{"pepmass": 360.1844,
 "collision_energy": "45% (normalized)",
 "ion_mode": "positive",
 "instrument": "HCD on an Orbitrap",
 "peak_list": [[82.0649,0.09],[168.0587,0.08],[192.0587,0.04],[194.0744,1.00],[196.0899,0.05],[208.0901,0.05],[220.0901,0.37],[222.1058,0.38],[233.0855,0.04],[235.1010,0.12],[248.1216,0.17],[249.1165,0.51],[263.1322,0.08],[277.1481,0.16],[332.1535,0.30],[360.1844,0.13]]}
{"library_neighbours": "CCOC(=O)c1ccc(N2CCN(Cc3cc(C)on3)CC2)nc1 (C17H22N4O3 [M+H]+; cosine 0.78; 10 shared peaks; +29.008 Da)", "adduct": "[M+H]+", "neutral_mass": "359.1780", "formula": "C18H25N5OS", "fragments": "332.1535 C16H22N5OS+, 277.1481 C14H21N4S+, 249.1165 C12H17N4S+, 248.1216 C13H18N3S+, 235.1010 C11H15N4S+, 222.1058 C11H16N3S+, 220.0901 C11H14N3S+, 194.0744 C9H12N3S+", "rdbe": "9", "groups": "tertiary amine, thioether, piperazine, pyrimidine", "smiles": "o1nc(CN2CCN(c3cc(C4CCC4)nc(SC)n3)CC2)cc1C", "name": "4-cyclobutyl-6-{4-[(5-methyl-1,2-oxazol-3-yl)methyl]piperazin-1-yl}-2-(methylsulfanyl)pyrimidine"}
